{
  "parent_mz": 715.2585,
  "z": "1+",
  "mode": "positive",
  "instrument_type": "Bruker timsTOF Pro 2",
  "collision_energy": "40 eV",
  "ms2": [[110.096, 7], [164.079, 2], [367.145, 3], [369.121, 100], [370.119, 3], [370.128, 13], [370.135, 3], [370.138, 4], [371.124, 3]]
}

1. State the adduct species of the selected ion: [2M+Na]+
2. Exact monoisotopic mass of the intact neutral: 346.1329
3. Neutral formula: C18H19FN2O4
4. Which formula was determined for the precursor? C36H38F2N4NaO8+
5. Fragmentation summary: 110.096 C7H12N+
6. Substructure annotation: amide; lactam; benzene ring; furan; aryl fluoride
7. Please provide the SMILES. O=C(NCCOc1cccc(F)c1)C1CC(=O)N(Cc2ccco2)C1
